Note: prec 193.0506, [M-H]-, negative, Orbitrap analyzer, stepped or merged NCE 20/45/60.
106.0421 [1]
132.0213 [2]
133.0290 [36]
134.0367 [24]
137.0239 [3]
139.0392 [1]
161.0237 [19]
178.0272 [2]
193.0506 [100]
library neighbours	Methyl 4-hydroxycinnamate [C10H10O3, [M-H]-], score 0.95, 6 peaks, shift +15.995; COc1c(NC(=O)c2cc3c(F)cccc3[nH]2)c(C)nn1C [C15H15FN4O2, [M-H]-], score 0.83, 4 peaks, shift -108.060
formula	C10H10O4
fragments	161.0237 C9H5O3-, 134.0367 C8H6O2-, 133.0290 C8H5O2-
neutral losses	CH4O (methanol) to 161.0237
np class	Shikimates and Phenylpropanoids > Phenylpropanoids (C6-C3)
groups	ester, phenol, methoxy, benzene ring
smiles	COC(=O)C=Cc1ccc(O)c(O)c1
name	Methyl caffeate
